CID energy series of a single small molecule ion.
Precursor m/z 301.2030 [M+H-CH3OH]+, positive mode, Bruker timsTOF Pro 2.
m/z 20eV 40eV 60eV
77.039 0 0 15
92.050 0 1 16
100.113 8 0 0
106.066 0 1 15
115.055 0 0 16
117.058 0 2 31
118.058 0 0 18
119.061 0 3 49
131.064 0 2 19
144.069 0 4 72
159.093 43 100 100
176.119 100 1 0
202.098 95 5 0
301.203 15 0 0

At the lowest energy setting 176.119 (C10H14N3+) is the base peak; at the highest, 159.093 (C10H11N2+) is.
1. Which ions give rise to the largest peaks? 202.098 C11H12N3O+, 176.119 C10H14N3+, 159.093 C10H11N2+, 144.069 C9H8N2+, 119.061 C7H7N2+, 117.058 C8H7N+, 106.066 C7H8N+, 92.050 C6H6N+
2. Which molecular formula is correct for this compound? C18H28N4O2
3. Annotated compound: 1-[4-(2-hydroxycyclopentyl)piperazin-1-yl]-2-{4H,5H,6H,7H-pyrazolo[1,5-a]pyridin-3-yl}ethan-1-one
4. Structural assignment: O=C(Cc1cnn2c1CCCC2)N1CCN(C2CCCC2O)CC1
